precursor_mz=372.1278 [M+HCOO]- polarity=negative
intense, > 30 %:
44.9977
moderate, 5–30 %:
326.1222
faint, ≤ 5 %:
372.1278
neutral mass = 327.1293
candidate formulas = C17H15F2N5 (+0.1 ppm), C19H21NO2S (+0.9 ppm), C13H27Cl2N3S (-2.1 ppm), C9H19F2N7O2S (+2.1 ppm); 20 CHNOPSFCl formulas within 5 ppm
formula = C19H21NO2S
neutral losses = CH2O2 (formic acid from the adduct) to 326.1222
smiles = O=C(NCC(O)c1ccc(-c2cccs2)cc1)C1CC=CCC1
instrument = Orbitrap ID-X
collision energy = NCE 15%
